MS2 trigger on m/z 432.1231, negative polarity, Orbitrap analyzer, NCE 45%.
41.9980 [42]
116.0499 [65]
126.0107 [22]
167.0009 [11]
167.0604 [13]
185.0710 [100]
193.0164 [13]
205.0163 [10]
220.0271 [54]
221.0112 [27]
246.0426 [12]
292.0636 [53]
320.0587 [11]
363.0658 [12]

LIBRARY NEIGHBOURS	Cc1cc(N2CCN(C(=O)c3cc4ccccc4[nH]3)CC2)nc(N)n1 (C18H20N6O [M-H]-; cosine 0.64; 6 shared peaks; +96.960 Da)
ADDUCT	[M-H]-
NEUTRAL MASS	433.1306
CANDIDATE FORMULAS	C23H20ClN5O2 (-0.4 ppm), C23H19F4NO3 (+0.6 ppm), C16H27F3NO5PS (+0.9 ppm), C10H24ClF4N7O3S (+4.1 ppm); 103 CHNOPSFCl formulas within 5 ppm
FORMULA	C23H20ClN5O2
FRAGMENTS	116.0499 C8H6N-; 41.9980 CNO-
DIAGNOSTIC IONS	41.9980 = cyanate
SMILES	O=C(c1cc2ccccc2[nH]1)N1CCN(c2ccc(=O)n(-c3ccc(Cl)cc3)n2)CC1
NAME	2-(4-CHLOROPHENYL)-6-[4-(1H-INDOLE-2-CARBONYL)PIPERAZIN-1-YL]-2,3-DIHYDROPYRIDAZIN-3-ONE
